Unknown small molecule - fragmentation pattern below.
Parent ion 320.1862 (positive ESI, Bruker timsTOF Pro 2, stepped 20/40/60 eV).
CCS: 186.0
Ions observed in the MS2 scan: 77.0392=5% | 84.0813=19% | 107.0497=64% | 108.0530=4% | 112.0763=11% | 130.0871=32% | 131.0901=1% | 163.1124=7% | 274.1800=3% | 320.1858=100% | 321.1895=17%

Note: [M+H]+ assumed; M = 320.1862 - 1.0073 = 319.1789 Da.
Exam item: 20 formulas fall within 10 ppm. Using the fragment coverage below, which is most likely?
C11H25N7O2S -0.4 ppm, 86%
C18H25NO4 +1.8 ppm, 86%
C12H26N5O3P +5.0 ppm, 89%
C11H22FN7O3 +6.6 ppm, 89%
Result: C18H25NO4 (+1.8 ppm, RDBE 7). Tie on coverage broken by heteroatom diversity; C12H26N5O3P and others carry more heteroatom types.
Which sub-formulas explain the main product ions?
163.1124 C11H15O+, loss of C7H11NO3
130.0871 C6H12NO2+, loss of C12H14O2
112.0763 C6H10NO+, loss of C12H16O3
107.0497 C7H7O+, loss of C11H19NO3; hydroxybenzyl
84.0813 C5H10N+, loss of C13H16O4
77.0392 C6H5+, loss of C12H21NO4; phenyl
Fragment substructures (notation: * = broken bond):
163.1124 *Cc1ccc(OCC(C)C)cc1
130.0871 *N1CCC(C)(C(=O)O)C1
84.0813 *N1CCC(*)(C)C1
77.0392 *c1ccc(*)cc1
With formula C18H25NO4, the structure that explains the spectrum is CC(C)COc1ccc(CC(=O)N2CCC(C)(C(=O)O)C2)cc1.
